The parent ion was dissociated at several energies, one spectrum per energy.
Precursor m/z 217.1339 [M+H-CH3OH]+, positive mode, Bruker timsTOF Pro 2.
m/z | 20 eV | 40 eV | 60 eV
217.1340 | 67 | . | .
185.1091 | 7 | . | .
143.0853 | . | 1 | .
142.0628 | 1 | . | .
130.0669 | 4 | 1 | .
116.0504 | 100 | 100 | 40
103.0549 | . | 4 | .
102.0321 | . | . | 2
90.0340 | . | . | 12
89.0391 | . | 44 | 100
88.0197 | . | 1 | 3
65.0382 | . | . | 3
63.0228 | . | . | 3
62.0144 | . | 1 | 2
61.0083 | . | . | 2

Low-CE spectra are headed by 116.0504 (C8H6N+); high-CE spectra are headed by 89.0391 (C7H5+).
formula	C14H20N2O2
smiles	C(#N)c1cccc(CN(CCOC)CCOC)c1
